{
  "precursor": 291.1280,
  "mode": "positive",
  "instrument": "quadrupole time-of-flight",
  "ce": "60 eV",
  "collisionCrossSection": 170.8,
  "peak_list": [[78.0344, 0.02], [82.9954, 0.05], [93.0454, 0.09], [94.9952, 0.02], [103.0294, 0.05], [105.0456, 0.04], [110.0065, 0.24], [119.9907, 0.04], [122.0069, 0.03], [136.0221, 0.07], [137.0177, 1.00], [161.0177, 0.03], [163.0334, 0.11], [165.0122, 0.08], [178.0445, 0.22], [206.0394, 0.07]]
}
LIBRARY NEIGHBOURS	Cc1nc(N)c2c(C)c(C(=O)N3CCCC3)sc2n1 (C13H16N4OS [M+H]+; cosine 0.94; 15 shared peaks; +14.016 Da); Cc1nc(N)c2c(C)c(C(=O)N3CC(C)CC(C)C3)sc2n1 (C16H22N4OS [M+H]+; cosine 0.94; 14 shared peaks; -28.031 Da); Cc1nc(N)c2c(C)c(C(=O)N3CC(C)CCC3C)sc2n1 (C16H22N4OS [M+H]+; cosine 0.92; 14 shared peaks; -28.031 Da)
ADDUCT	[M+H]+
CANDIDATE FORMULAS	C11H19FN4O2S (-1.9 ppm), C14H18N4OS (+2.0 ppm), C9H13F3N8 (-2.8 ppm), C11H16F2N4O3 (+5.8 ppm), C8H21Cl2FN6 (+6.4 ppm); 29 CHNOPSFCl formulas within 10 ppm
FORMULA	C14H18N4OS
FRAGMENTS	206.0394 C9H8N3OS+, 178.0445 C8H8N3S+, 163.0334 C8H7N2S+
SMILES	Cc1nc(N)c2c(C)c(C(=O)N3CCCC3C)sc2n1
NAME	2,5-dimethyl-6-(2-methylpyrrolidine-1-carbonyl)thieno[2,3-d]pyrimidin-4-amine
